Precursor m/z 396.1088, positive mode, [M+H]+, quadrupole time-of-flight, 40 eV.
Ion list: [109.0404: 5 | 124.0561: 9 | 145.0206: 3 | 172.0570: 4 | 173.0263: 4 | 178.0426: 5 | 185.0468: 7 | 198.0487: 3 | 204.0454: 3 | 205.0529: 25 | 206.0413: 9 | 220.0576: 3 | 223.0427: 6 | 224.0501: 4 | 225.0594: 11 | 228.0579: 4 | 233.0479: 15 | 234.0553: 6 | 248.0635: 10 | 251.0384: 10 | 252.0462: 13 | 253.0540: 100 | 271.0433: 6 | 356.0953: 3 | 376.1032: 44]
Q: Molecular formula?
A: C17H13F4N5O2
Q: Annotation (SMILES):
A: COc1ccc(-n2ncc(C(=O)N(C)c3ccc(F)cc3)c2C(F)(F)F)nn1
